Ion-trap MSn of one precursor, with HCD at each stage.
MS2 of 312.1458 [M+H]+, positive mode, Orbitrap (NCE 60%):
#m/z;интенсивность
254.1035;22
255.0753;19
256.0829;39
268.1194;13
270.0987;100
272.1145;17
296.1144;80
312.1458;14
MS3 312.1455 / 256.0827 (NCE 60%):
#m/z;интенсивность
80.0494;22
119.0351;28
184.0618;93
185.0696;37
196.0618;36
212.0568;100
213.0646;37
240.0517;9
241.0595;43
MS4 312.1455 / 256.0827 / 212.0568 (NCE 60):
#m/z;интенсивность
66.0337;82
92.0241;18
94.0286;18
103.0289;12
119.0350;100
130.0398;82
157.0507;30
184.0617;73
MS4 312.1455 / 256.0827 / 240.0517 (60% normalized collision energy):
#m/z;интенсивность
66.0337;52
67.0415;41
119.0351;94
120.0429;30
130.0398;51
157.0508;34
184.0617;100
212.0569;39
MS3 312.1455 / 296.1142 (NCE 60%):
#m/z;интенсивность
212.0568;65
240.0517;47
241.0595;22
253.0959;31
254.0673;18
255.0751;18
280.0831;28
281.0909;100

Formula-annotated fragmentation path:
C16H18N5O2+, minus C4H8 gives C12H10N5O2+, minus CH4 gives C11H6N5O2+
C16H18N5O2+, minus CH4 gives C15H14N5O2+
{"formula": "C16H17N5O2", "smiles": "C1CC1n1cnc2c(Nc3cc(OC)cc(OC)c3)ncnc21"}
